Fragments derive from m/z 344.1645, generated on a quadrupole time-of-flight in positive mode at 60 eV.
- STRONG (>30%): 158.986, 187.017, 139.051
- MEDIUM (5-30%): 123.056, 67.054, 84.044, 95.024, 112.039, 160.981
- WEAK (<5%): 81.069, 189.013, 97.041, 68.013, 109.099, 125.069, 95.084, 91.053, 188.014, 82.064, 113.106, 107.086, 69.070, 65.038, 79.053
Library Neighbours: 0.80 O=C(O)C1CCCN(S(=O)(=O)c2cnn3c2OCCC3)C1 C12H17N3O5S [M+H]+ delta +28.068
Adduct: [M+H]+
Formula: C15H25N3O4S
Precursor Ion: C15H26N3O4S+
Fragments: 187.017 C6H7N2O3S+, 158.986 C4H3N2O3S+, 123.056 C6H7N2O+
Groups: methoxy; sulfonamide; pyrazole
Smiles: COC1CCC(C)(CNS(=O)(=O)c2cnn3c2OCCC3)CC1
